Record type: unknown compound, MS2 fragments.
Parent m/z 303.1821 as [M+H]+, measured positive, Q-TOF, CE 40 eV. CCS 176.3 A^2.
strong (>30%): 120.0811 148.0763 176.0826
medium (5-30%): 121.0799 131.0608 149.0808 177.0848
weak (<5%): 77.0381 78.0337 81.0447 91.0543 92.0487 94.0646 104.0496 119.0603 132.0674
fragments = 176.0826 C9H10N3O+; 131.0608 C8H7N2+; 120.0811 C8H10N+; 119.0603 C7H7N2+; 104.0496 C7H6N+; 94.0646 C6H8N+; 91.0543 C7H7+; 81.0447 C4H5N2+
formula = C16H22N4O2
smiles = O=C(c1ccc(N2CCCC2)nn1)N1CCC2(CCOC2)C1
